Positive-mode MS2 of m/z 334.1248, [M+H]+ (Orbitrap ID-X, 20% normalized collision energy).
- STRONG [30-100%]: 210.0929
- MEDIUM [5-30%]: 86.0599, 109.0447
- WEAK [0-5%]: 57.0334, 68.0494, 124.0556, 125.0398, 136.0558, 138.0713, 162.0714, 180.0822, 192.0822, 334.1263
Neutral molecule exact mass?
333.1176
Can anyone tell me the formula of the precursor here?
C18H18F2NO3+
MS2 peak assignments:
210.0929 C11H13FNO2+; 109.0447 C7H6F+; 86.0599 C4H8NO+
Propose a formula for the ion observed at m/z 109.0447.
C7H6F+
Which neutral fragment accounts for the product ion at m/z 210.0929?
C7H5FO
Are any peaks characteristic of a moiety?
109.0447 = fluorobenzyl
What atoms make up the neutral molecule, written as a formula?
C18H17F2NO3
RDBE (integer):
10
Q: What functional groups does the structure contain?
alcohol; tertiary amine; benzene ring; aryl fluoride
Structure, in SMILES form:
OCC12COC(c3ccc(F)cc3)N1C(c1ccc(F)cc1)OC2
